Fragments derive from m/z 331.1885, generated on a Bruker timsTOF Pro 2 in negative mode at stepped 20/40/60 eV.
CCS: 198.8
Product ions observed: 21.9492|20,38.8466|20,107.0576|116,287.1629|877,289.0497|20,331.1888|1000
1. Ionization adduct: [M-H]-
2. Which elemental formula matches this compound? C16H24N6O2
3. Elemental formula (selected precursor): C16H23N6O2-
4. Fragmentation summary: 287.1629 C14H19N6O-
5. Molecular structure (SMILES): CC1Cc2c(C(=O)NCc3cnc(N(C)C)n3C)n[nH]c2C(C)O1
